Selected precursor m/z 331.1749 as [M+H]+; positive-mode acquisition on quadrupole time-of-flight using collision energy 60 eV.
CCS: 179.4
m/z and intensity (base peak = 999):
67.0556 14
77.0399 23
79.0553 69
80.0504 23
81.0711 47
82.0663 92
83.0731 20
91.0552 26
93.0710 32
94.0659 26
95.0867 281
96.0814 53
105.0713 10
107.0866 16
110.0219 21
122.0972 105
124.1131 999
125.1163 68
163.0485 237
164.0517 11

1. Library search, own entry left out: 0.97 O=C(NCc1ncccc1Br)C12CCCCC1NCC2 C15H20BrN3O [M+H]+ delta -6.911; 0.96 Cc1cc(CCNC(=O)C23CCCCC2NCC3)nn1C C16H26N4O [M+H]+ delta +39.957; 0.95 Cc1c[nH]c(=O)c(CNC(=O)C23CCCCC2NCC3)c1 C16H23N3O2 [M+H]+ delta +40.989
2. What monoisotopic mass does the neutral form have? 330.1667
3. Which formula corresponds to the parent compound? C15H21F3N4O
4. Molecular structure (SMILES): C1CCCC2(C(=O)NCc3cc(C(F)(F)F)n(C)n3)CCNC12
